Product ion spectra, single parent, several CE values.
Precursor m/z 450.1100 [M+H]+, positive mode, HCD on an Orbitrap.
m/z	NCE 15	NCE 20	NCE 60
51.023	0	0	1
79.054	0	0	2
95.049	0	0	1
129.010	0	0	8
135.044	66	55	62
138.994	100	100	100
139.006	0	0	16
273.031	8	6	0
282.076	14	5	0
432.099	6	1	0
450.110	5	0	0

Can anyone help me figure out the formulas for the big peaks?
282.076 C16H12NO4+, 139.006 C9HNO+, 138.994 C7H4ClO+, 135.044 C8H7O2+
Based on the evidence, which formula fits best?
C25H20ClNO5
Connectivity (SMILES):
c1ccc2c(c1)C(O)(C(C)C(=O)c1ccc(Cl)cc1)C(=O)N2Cc1ccc2c(c1)OCO2
